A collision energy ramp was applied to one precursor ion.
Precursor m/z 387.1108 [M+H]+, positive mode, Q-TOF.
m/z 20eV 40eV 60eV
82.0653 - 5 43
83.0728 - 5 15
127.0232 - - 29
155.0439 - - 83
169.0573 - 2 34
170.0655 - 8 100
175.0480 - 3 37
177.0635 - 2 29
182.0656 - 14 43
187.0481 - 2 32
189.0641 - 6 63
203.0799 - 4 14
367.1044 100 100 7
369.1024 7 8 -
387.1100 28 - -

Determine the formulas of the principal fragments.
367.1044 C16H17F2N4O2S+; 203.0799 C9H10F3N2+; 189.0641 C8H8F3N2+; 187.0481 C8H6F3N2+; 177.0635 C7H8F3N2+; 175.0480 C7H6F3N2+; 169.0573 C8H7F2N2+; 83.0728 C5H9N+
Molecular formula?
C16H17F3N4O2S
Structure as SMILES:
O=S(=O)(c1cccnc1)N1CCCN(c2ccc(C(F)(F)F)cn2)CC1
